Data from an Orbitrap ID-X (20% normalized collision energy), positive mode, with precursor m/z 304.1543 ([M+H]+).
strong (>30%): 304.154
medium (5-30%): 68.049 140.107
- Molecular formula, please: C17H21NO4
- Main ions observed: 140.107 C8H14NO+; 68.049 C4H6N+
- What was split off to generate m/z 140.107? C9H8O3
- Index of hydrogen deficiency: 8
- Tentative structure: C12CCC(CC(OC)C1)N2C(=O)c1ccc(C(=O)OC)cc1
